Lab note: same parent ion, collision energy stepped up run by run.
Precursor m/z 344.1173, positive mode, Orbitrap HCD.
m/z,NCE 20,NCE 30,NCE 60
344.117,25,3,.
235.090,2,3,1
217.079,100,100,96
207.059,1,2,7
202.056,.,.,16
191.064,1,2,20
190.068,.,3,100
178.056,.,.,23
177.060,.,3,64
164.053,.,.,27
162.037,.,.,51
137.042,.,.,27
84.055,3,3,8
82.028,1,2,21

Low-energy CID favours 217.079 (C12H13N2S+), whereas high-energy CID favours 190.068 (C11H12NS+).
- How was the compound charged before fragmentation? [M+H]+
- Assign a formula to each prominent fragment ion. 217.079 C12H13N2S+, 202.056 C11H10N2S+, 191.064 C10H11N2S+, 190.068 C11H12NS+, 178.056 C9H10N2S+, 164.053 C9H10NS+, 162.037 C9H8NS+, 82.028 C4H4NO+
- Which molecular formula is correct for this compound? C16H17N5O2S
- Structure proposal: c1cc(C)c2nc(N3CC(OC(=O)c4cn(C)nn4)C3)sc2c1C
